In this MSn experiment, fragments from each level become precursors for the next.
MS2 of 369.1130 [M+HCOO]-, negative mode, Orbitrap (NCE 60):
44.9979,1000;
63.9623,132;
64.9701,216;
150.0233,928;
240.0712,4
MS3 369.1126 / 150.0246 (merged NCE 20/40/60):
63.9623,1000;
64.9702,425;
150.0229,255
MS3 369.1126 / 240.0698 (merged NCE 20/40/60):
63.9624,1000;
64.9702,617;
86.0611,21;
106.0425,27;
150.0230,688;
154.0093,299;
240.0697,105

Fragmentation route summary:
C16H21N2O6S-, minus C5H7NO3 gives C11H14NO3S-
formula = C15H20N2O4S
smiles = Cc1ccc(S(=O)(=O)N2CCOCC2)cc1C(=O)NC1CC1
